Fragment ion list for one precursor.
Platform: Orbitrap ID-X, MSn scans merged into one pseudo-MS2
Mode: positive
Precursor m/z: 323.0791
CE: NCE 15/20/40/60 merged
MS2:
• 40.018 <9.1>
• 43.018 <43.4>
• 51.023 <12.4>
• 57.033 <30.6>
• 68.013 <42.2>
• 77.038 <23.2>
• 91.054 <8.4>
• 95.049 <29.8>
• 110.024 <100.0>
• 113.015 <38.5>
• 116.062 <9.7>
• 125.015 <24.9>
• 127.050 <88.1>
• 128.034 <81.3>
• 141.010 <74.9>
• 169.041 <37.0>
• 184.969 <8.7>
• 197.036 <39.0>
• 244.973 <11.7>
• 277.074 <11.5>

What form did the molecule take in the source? [M+H]+
Parent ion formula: C15H16ClN2O4+
What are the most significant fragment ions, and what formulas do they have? 141.010 C7H6ClO+; 128.034 C5H6NO3+; 127.050 C5H7N2O2+; 110.024 C5H4NO2+; 68.013 C3H2NO+
Q: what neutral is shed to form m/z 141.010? C8H10N2O3
Elemental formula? C15H15ClN2O4
Candidate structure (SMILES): CCC(NC(=O)c1ncoc1C)(C(=O)O)c1ccc(Cl)cc1
